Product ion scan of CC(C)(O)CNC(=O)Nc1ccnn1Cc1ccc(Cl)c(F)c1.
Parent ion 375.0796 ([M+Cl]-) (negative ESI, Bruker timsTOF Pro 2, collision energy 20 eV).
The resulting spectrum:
BEGIN PEAKS
339.1030 / 100
224.0390 / 29
224.0517 / 19
224.0456 / 12
224.0361 / 6
94.0412 / 5
224.0419 / 4
81.0307 / 4
END PEAKS
Ion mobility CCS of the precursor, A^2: 184.8
